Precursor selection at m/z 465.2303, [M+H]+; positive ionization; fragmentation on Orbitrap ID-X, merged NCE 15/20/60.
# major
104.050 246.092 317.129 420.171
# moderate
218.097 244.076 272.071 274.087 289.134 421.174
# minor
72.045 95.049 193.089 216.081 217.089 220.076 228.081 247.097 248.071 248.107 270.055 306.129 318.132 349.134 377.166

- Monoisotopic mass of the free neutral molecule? 464.2212
- What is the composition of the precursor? C29H29N4O2+
- Fragment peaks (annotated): 420.171 C27H22N3O2+, 272.071 C18H10NO2+, 244.076 C17H10NO+, 218.097 C16H12N+, 104.050 C7H6N+
- What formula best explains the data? C29H28N4O2
- Double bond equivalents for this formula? 18
- Which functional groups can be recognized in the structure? amide, phenol, tertiary amine, benzene ring, indole, alkyne
- Structural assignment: CCNC(=O)C#Cc1ccc2c(C(=Nc3ccc(CN(C)C)cc3)c3ccccc3)c(O)[nH]c2c1
